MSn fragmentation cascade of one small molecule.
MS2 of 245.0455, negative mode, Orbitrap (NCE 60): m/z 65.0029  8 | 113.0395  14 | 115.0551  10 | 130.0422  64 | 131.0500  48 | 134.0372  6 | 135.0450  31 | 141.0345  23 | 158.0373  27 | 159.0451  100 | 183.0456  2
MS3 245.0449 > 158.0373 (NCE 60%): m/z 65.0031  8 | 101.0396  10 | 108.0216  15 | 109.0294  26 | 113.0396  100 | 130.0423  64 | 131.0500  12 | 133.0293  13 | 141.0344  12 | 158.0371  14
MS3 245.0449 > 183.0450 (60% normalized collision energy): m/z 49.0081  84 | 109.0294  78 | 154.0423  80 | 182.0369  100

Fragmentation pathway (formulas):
C13H9O5- -(CH2O3)-> C12H7O2-
adduct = [M-H]-
formula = C13H10O5
class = Phenols / Benzenediols
smiles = O=c1cc(O)cc(C=Cc2ccc(O)c(O)c2)o1
name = hispidin
main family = Hymenochaetaceae
